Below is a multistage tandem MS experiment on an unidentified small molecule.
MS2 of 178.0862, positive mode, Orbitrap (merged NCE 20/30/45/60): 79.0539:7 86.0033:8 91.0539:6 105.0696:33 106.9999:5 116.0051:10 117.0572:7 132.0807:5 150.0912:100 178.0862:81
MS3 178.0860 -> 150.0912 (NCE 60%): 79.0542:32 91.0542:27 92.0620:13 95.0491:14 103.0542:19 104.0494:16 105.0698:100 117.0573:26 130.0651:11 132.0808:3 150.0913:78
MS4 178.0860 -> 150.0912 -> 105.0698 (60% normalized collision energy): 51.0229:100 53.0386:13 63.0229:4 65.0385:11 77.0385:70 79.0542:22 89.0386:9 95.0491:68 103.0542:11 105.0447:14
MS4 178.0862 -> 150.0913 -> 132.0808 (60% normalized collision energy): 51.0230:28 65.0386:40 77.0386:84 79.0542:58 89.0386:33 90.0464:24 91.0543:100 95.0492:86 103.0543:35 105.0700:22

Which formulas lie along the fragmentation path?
C10H12NO2+ -(CO)-> C9H12NO+ -(CH3NO)-> C8H9+
C10H12NO2+ -(CO)-> C9H12NO+ -(H2O)-> C9H10N+
ADDUCT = [M+H]+
FORMULA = C10H11NO2
SMILES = O=C(O)c1cc2c(cn1)CCCC2
